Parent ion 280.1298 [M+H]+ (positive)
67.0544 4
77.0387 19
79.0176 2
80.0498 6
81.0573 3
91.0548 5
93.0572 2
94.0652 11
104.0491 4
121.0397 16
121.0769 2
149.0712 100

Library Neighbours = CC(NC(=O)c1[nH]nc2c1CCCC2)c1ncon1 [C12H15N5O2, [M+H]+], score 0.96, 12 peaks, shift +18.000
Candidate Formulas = C13H17N3O4 (+2.2 ppm), C11H22NO5P (-3.7 ppm), C8H18ClN7O2 (+5.3 ppm), C13H17F4NO (-7.5 ppm), C12H20F2NO2P (+9.1 ppm); 18 CHNOPSFCl formulas within 10 ppm
Formula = C13H17N3O4
Groups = carboxylic acid; amide; morpholine; pyrazole
Smiles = O=C(O)C1CN(C(=O)c2n[nH]c3c2CCCC3)CCO1
Name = 4-(4,5,6,7-tetrahydro-1H-indazole-3-carbonyl)morpholine-2-carboxylic acid
Instrument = Bruker timsTOF Pro 2
Collision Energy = 60 eV
Ccs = 162.4
